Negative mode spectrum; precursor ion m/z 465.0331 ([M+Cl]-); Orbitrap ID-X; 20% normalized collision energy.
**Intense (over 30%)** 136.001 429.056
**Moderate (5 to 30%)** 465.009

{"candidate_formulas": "C20H21ClF2O2S2 (-0.6 ppm), C18H17F3N2O3S2 (+1.0 ppm), C10H21F2N2O10PS (+3.3 ppm); 171 CHNOPSFCl formulas within 5 ppm", "formula": "C18H17F3N2O3S2", "precursor_ion": "C18H17ClF3N2O3S2-", "fragments": "429.056 C18H16F3N2O3S2-", "smiles": "Cc1sc(-c2cc(C(F)(F)F)on2)cc1S(=O)(=O)NCC(C)c1ccccc1"}
